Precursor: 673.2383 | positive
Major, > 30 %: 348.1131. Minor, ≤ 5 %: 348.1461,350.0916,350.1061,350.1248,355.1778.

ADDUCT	[2M+Na]+
FORMULA	C18H19N3OS
INSTRUMENT	Bruker timsTOF Pro 2
COLLISION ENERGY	40 eV
CCS	250.6
